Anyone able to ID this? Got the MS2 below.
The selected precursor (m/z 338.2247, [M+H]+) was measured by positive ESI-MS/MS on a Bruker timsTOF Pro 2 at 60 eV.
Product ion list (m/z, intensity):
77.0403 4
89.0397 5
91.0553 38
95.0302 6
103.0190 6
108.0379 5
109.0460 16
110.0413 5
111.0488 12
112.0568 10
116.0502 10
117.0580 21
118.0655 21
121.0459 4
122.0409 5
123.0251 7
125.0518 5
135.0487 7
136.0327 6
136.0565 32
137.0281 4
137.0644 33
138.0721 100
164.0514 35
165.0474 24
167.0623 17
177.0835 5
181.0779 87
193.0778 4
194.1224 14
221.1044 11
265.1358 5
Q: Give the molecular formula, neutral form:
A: C18H28FN3O2
Q: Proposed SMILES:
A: CC(C)C(C)(CO)NC(=O)c1ccc(N2CCN(C)CC2)c(F)c1
Q: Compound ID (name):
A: 3-fluoro-N-(1-hydroxy-2,3-dimethylbutan-2-yl)-4-(4-methylpiperazin-1-yl)benzamide
